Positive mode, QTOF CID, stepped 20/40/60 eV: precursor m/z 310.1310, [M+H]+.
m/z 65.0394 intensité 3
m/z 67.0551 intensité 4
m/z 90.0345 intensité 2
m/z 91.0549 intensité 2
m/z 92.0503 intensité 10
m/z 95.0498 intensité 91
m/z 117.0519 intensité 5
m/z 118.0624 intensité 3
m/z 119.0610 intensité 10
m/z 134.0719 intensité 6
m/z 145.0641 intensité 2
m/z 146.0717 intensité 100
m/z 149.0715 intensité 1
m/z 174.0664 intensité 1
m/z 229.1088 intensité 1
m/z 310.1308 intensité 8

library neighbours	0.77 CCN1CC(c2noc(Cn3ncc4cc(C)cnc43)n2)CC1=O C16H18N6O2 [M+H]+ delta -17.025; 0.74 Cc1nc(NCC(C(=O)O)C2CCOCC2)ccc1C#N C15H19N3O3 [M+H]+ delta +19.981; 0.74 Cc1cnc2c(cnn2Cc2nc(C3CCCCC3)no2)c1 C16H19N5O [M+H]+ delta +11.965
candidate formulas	C14H20N3O3P (-1.6 ppm), C16H15N5O2 (+3.7 ppm), C12H20FNO7 (+4.3 ppm), C21H15N3 (-9.3 ppm); 31 CHNOPSFCl formulas within 10 ppm
formula	C16H15N5O2
name	3-[1-(furan-2-yl)ethyl]-5-({5-methyl-1H-pyrazolo[3,4-b]pyridin-1-yl}methyl)-1,2,4-oxadiazole
smiles	c1coc(C(C)c2noc(Cn3ncc4cc(C)cnc43)n2)c1
